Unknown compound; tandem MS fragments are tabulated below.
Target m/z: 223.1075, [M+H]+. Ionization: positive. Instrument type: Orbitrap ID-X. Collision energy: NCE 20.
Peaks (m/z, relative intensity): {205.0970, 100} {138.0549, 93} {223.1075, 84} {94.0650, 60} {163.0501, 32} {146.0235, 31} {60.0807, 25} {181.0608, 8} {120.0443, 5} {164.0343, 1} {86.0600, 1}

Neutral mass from [M+H]+: 223.1075 - 1.0073 = 222.1002 Da.
Searched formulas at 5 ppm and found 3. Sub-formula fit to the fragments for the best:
C9H16F2N2S 0.0 ppm, 26%
C11H14N2O3 -1.0 ppm, 91%
C6H15ClN6O +2.9 ppm, 7%
For C11H14N2O3, m/z 205.0970 corresponds to C11H13N2O2+; C9H16F2N2S offers no such fragment.
best_formula=C11H14N2O3 ppm_error=-1.0 rdbe=6
Peak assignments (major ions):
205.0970 C11H13N2O2+, loss of water (H2O)
181.0608 C8H9N2O3+, loss of propene (C3H6)
163.0501 C8H7N2O2+, loss of C3H8O
146.0235 C8H4NO2+, loss of C3H11NO
138.0549 C7H8NO2+, loss of C4H7NO
120.0443 C7H6NO+, loss of C4H9NO2
94.0650 C6H8N+, loss of C5H7NO3
60.0807 C3H10N+, loss of C8H5NO3
Compound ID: 3-{[(propan-2-yl)carbamoyl]amino}benzoic acid; molecular formula C11H14N2O3; SMILES CC(C)NC(=O)Nc1cccc(C(=O)O)c1
